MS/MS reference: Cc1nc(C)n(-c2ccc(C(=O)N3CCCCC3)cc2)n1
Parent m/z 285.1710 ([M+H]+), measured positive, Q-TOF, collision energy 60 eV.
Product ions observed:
HIGH (above 30% of base peak): [131.0614, 173.0955]
MID (5-30%): [77.0395, 92.0505, 98.0720, 103.0551, 104.0511, 106.0663, 172.0880, 202.0986]
